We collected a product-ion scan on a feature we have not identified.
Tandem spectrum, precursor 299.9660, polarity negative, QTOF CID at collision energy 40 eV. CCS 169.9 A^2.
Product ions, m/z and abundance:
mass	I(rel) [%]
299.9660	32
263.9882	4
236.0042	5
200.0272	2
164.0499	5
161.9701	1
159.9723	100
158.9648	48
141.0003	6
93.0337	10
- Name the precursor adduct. [M-H]-
- Ion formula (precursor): C12H8Cl2NO2S-
- Which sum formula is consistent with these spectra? C12H9Cl2NO2S
- Translate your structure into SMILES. O=S(=O)(Nc1cccc(Cl)c1Cl)c1ccccc1
